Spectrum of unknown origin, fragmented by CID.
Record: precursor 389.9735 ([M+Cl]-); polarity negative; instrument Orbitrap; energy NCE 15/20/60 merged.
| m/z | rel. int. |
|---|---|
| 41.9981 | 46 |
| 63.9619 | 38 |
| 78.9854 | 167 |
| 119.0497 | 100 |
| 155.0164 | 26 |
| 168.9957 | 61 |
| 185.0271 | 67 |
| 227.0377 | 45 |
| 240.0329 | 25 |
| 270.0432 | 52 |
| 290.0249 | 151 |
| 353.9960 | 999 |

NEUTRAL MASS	355.0048
PRECURSOR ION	C12H15Cl3NO5S-
FRAGMENTS	353.9960 C12H14Cl2NO5S-; 290.0249 C11H13ClNO4S-; 270.0432 C11H12NO5S-; 185.0271 C8H9O3S-; 168.9957 C7H5O3S-; 119.0497 C8H7O-; 78.9854 CH3O2S-; 41.9981 CNO-
DIAGNOSTIC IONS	41.9981 = cyanate
FORMULA	C12H15Cl2NO5S
RDBE	5
SMILES	O=S(C)(=O)c1ccc(C(O)C(CO)NC(=O)C(Cl)Cl)cc1
NAME	thiamphenicol
